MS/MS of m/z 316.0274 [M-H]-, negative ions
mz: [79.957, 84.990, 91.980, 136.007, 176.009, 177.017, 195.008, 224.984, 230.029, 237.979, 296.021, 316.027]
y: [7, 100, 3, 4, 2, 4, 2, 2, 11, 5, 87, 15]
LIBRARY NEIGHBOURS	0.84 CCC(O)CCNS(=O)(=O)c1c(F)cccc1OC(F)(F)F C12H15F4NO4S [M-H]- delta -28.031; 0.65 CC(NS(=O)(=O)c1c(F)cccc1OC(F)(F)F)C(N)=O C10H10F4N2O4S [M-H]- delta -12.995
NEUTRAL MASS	317.0345
CANDIDATE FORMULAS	C10H11F4NO4S (+0.6 ppm), C9H9F2N7S2 (+5.6 ppm), C10H9ClFN5O4 (+6.2 ppm), C8H8F5N5OS (-7.2 ppm); 67 CHNOPSFCl formulas within 10 ppm
FORMULA	C10H11F4NO4S
FRAGMENTS	296.021 C10H9F3NO4S-; 237.979 C7H3F3NO3S-; 230.029 C9H9FNO3S-; 136.007 C3H6NO3S-; 91.980 CH2NO2S-; 84.990 CF3O-; 79.957 O3S-
NEUTRAL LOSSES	FH (hydrogen fluoride) to 296.021
SMILES	OC(C)CNS(=O)(=O)c1c(F)cccc1OC(F)(F)F
INSTRUMENT	Bruker timsTOF Pro 2
COLLISION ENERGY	20/40/60 eV combined
CCS	166.6
